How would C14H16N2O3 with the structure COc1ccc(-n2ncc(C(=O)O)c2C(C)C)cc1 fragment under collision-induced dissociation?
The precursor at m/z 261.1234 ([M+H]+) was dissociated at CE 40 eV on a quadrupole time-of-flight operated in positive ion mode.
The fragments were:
{201.0660, 100} C11H9N2O2+, {158.0480, 78} C9H6N2O+, {146.0606, 65}, {133.0544, 63}, {201.1033, 59} C12H13N2O+,
{132.0688, 57}, {174.0558, 52}, {134.0574, 52}, {173.0743, 48}, {160.0638, 43} C9H8N2O+,
{121.0650, 38}, {186.0442, 37} C10H6N2O2+, {199.0870, 32} C12H11N2O+, {175.0875, 32} C10H11N2O+, {148.0764, 32},
{213.0659, 30} C12H9N2O2+, {116.0502, 30}, {200.0952, 27} C12H12N2O+, {187.0876, 27} C11H11N2O+, {158.0608, 27} C10H8NO+
